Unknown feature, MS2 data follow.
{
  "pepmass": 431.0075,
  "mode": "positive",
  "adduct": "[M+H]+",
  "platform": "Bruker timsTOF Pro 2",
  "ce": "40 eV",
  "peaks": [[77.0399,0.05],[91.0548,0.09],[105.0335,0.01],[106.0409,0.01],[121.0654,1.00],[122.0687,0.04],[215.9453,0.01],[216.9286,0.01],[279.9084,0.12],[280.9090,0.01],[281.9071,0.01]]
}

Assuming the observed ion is [M+H]+, M is 431.0075 - 1.0073 = 430.0002 Da.
Elemental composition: C16H16BrFN2O4S, +0.9 ppm, RDBE 9.
Annotated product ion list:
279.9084 C7H4BrFNO3S+, loss of C9H13NO
91.0548 C7H7+, loss of C9H10BrFN2O4S; benzyl/tropylium
Fragments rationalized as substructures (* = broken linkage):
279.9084 *C(=O)c1cc(F)cc(S(N)(=O)=O)c1Br
91.0548 *Cc1cccc(*)c1
Note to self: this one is COc1cccc(CN(C)C(=O)c2cc(F)cc(S(N)(=O)=O)c2Br)c1, C16H16BrFN2O4S.
